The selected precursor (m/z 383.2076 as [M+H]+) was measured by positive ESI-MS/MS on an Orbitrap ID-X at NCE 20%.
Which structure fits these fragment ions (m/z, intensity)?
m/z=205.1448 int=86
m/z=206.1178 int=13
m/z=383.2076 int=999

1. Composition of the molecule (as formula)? C21H26N4O3
2. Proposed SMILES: COc1ccc(CC(=O)N2CC3CN(c4nccc(C)n4)CC3C2)cc1OC
